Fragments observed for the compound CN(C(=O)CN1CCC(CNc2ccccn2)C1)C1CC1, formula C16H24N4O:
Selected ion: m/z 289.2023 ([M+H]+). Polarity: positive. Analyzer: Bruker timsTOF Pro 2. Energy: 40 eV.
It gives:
Product m/z:
78.034 81.057 84.081 94.065 96.081 107.061 109.076 119.061 130.065 132.069 133.076 145.077 147.092 159.092 161.109 190.135
Int.:
4 3 8 3 100 17 3 2 3 7 4 4 96 15 3 31
assignment:
[C5H4N+] [C5H7N+] [C5H10N+] [C6H8N+] [C6H10N+] [C6H7N2+] [C6H9N2+] [C7H7N2+] [C9H8N+] [C8H8N2+] [C8H9N2+] [C9H9N2+] [C9H11N2+] [C10H11N2+] [C10H13N2+] [C11H16N3+]
Ion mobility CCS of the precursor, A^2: 167.3
